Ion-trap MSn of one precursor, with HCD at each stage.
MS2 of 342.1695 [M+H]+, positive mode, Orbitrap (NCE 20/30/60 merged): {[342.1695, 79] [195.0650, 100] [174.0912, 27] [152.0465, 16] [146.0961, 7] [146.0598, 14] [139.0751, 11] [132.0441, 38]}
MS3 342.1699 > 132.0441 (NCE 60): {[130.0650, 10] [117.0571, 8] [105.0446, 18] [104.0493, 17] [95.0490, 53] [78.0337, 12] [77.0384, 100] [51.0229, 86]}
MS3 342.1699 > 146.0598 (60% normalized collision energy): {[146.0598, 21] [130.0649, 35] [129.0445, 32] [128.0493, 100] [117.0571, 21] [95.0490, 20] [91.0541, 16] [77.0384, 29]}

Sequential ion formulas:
C20H24NO4+ -(C12H18O3)-> C8H6NO+
C20H24NO4+ -(C11H16O3)-> C9H8NO+
formula: C20H23NO4
smiles: N1(C(=O)c2cc(OC)c(OC)c(OC)c2)c2ccccc2CCC1C
